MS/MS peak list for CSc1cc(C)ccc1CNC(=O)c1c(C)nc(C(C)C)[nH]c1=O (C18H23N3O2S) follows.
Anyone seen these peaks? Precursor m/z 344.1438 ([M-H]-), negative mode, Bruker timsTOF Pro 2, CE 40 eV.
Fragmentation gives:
- Strong (> 30 %): 151.088 [C8H11N2O-],344.145 [C18H22N3O2S-],150.080 [C8H10N2O-],150.038 [C8H8NS-]
- Medium (5–30 %): 311.111 [C17H17N3OS-],177.067 [C9H9N2O2-],178.074 [C9H10N2O2-],122.085 [C7H10N2-],179.082 [C9H11N2O2-],296.141 [C17H18N3O2-],329.120 [C17H19N3O2S-]
- Weak (≤ 5 %): 123.056
Ion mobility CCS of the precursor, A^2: 192.6
